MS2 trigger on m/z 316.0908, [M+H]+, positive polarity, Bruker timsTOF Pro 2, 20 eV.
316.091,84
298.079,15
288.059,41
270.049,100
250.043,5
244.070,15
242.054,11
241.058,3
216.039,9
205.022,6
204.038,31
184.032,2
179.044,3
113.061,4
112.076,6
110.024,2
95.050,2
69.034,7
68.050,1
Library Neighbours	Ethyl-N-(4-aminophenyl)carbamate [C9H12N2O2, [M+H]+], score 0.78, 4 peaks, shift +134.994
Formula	C13H12F3N3O3
Fragments	288.059 C11H9F3N3O3+; 270.049 C11H7F3N3O2+; 204.038 C7H5F3N3O+
Smiles	O=c1[nH]c(C(F)(F)F)ccc1-c1noc(CC2CCOC2)n1
